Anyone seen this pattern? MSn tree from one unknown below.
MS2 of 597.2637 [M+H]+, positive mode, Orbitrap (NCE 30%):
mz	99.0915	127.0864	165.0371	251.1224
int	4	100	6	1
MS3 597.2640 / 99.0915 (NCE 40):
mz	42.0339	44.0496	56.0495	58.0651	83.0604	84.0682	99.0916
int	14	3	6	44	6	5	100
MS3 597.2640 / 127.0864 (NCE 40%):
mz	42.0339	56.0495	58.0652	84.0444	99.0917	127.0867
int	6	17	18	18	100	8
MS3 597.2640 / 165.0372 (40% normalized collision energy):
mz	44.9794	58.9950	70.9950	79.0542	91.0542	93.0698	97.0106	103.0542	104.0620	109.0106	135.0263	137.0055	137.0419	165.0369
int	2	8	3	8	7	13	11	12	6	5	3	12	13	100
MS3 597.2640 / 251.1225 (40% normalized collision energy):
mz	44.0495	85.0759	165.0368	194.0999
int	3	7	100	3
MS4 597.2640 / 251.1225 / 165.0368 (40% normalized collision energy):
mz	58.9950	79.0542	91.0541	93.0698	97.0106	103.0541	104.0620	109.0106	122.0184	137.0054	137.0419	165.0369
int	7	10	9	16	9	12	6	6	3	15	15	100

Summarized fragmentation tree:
C33H37N6O3S+, minus C28H26N4O3S gives C5H11N2+
C33H37N6O3S+, minus C27H26N4O2S gives C6H11N2O+
C33H37N6O3S+, minus C24H28N6O2 gives C9H9OS+
Question: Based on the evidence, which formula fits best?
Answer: C33H36N6O3S
Question: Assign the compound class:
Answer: Benzenoids > Benzene and substituted derivatives > Anilides
Question: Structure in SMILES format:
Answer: C1(=O)C(c2ccc(Nc3nc(-c4cccc(NC(=O)c5cc6c(s5)CCCC6)c4C)cn(C)c3=O)cc2)N(C)CCN1C
